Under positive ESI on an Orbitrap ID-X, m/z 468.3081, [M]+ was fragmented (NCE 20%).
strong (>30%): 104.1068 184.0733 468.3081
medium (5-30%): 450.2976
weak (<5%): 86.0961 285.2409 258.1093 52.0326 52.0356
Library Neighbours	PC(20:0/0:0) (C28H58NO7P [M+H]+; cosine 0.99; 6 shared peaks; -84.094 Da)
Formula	C22H47NO7P+
Precursor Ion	C22H47NO7P+
Fragments	450.2976 C22H45NO6P+, 184.0733 C5H15NO4P+, 104.1068 C5H14NO+
Np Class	Fatty acids > Glycerophospholipids
Smiles	CCCCCCCCCCCCCC(=O)OCC(O)COP(=O)(O)OCC[N+](C)(C)C
Name	1-Myristoyl-sn-glycero-3-phosphocholine
Reported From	Homo sapiens
